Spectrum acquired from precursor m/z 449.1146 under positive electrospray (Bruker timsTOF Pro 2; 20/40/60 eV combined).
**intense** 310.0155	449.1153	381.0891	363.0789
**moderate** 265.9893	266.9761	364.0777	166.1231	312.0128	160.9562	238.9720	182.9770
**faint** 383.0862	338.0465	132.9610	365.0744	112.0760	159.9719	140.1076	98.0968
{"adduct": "[M+H]+", "formula": "C21H22Cl2N4O3", "smiles": "c1cc(C(=O)N2CCN(C(=O)C3CC3)CC2(C)C)nnc1Oc1cccc(Cl)c1Cl"}
